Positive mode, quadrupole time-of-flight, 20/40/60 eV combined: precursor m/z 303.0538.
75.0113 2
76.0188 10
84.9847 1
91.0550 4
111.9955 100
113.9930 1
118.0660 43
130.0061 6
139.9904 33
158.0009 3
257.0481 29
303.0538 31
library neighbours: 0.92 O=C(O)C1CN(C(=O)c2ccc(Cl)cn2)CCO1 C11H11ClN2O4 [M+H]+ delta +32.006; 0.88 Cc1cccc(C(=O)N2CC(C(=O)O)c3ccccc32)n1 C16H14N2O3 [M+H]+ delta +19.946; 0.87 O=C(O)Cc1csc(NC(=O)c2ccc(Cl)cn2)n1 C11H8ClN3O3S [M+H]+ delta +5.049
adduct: [M+H]+
candidate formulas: C15H11ClN2O3 (+2.3 ppm), C13H16ClO4P (-3.1 ppm), C12H15Cl2F3O (+4.4 ppm); 67 CHNOPSFCl formulas within 10 ppm
formula: C15H11ClN2O3
fragments: 257.0481 C14H10ClN2O+, 139.9904 C6H3ClNO+, 118.0660 C8H8N+, 111.9955 C5H3ClN+, 76.0188 C5H2N+
diagnostic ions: 91.0550 = benzyl/tropylium
rdbe: 11
smiles: O=C(O)C1CN(C(=O)c2ccc(Cl)cn2)c2ccccc21
